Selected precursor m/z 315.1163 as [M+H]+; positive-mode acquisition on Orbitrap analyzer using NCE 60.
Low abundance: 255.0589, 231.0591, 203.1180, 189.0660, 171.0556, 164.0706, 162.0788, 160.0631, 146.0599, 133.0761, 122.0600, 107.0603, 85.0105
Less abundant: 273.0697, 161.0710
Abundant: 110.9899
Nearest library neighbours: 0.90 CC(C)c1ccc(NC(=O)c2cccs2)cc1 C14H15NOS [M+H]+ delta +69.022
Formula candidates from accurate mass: C17H18N2O2S (+0.4 ppm), C15H20FO4P (+2.2 ppm), C12H13F3N6O (-4.0 ppm), C14H16F6O (-4.8 ppm), C15H23O3PS (-4.9 ppm); 26 CHNOPSFCl formulas within 5 ppm
Best-fit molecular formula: C17H18N2O2S
Give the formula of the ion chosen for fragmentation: C17H19N2O2S+
Functional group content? amide; lactam; benzene ring; thiophene
Structural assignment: CCCN1C(=O)CCc2cc(NC(=O)c3cccs3)ccc21
